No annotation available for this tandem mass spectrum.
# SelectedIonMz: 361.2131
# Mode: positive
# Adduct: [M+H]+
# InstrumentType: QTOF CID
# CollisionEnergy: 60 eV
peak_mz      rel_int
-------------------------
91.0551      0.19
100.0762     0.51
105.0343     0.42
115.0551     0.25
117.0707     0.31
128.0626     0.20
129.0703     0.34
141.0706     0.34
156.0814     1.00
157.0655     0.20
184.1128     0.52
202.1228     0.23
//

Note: [M+H]+ assumed; M = 361.2131 - 1.0073 = 360.2058 Da.
Formula: C20H28N2O4, +2.5 ppm, RDBE 8 (one of 40 candidates at 10 ppm).
Sub-formulas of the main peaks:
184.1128 C13H14N+, loss of C7H15NO4
156.0814 C11H10N+, loss of C9H19NO4
141.0706 C11H9+, loss of C9H20N2O4
105.0343 C7H5O+, loss of C13H24N2O3
100.0762 C5H10NO+, loss of C15H19NO3
Rough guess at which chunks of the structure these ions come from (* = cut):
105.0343 *OC(*)c1ccccc1
100.0762 *NCC1CCC(*)O1
The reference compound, O=C(NCC1CCC(CO)O1)N1CCCC2OC(c3ccccc3)CC21, has the formula C20H28N2O4.
